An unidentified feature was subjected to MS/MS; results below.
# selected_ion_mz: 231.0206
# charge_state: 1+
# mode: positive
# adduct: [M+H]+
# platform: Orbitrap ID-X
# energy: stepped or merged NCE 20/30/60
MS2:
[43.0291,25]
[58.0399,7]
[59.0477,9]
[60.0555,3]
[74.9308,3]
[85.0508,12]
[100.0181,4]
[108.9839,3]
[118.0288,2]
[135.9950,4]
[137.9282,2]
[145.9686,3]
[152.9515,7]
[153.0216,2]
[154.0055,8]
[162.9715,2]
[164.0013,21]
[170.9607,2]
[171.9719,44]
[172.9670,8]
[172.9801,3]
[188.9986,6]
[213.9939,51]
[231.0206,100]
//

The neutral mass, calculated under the [M+H]+ assumption, is 231.0206 - 1.0073 = 230.0133 Da.
At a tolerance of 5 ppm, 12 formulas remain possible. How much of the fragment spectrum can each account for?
C6H6F4N2OS -1.6 ppm, 59%
C5H9Cl2FN4O -1.8 ppm, 76%
C8H8Cl2N4 +3.1 ppm, 81%
Best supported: C8H8Cl2N4, mass error +3.1 ppm, RDBE 6.
Breaking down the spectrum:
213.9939 C8H6Cl2N3+, loss of ammonia (H3N)
171.9719 C7H4Cl2N+, loss of CH5N3
85.0508 C2H5N4+, loss of C6H4Cl2
59.0477 CH5N3+, loss of C7H4Cl2N
43.0291 CH3N2+, loss of C7H6Cl2N2
Fragment-to-structure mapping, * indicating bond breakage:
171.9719 *N=Cc1c(Cl)cccc1Cl
85.0508 *C=NN=C(N)N
59.0477 *N=C(N)N
These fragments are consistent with guanabenz, C8H8Cl2N4 (NC(N)=NN=Cc1c(Cl)cccc1Cl).
